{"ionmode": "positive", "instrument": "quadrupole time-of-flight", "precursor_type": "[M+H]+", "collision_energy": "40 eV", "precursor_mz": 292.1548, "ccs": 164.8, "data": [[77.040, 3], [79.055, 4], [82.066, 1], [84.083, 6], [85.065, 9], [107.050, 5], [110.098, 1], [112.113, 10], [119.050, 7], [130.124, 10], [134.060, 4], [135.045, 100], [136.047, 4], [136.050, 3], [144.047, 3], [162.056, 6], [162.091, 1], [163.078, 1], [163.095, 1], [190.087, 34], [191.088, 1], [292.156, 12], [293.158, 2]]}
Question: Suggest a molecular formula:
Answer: C16H21NO4
Question: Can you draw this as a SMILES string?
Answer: CCN(C(=O)Cc1cccc(C(=O)O)c1)C1CCCOC1
